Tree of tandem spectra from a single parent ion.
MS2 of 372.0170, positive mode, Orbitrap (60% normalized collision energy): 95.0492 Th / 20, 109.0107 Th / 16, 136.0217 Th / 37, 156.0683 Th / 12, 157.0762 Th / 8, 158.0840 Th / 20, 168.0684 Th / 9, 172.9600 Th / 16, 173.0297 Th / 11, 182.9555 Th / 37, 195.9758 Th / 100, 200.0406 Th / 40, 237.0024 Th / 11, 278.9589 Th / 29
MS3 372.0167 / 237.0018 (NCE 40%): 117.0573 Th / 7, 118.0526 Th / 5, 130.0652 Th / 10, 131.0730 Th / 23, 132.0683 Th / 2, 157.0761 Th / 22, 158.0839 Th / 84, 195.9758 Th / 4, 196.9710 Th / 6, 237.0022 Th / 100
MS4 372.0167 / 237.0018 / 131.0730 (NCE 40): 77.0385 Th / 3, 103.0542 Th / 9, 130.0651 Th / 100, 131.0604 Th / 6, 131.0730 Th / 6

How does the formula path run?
C17H15BrN3S+, minus C7H5NS gives C10H10BrN2+
Question: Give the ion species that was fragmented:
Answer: [M+H]+
Question: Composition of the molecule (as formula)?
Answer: C17H14BrN3S
Question: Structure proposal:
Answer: Cc1c(C(=S)Nc2ccccc2)cnn1-c1ccc(Br)cc1
